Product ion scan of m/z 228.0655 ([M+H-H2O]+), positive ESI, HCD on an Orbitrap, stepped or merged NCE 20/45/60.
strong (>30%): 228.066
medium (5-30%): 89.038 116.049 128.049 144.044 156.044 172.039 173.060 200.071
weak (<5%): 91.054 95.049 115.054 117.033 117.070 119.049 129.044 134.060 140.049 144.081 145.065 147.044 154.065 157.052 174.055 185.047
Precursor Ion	C13H10NO3+
Formula	C13H11NO4
Groups	carboxylic acid; benzene ring
Smiles	O=C(O)c1c[nH]cc1-c1ccc2c(c1)OCCO2
